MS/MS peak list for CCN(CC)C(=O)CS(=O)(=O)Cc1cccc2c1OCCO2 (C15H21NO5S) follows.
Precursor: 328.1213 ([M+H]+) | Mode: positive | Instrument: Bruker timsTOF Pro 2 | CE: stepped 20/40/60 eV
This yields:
strong (>30%): 149.0605 [C9H9O2+]
medium (5-30%): 77.0386 [C6H5+] 105.0338 [C7H5O+]
weak (<5%): 91.0544 [C7H7+] 103.0545 [C8H7+] 93.0700 [C7H9+] 121.0653 [C8H9O+]
Ion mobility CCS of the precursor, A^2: 167.5
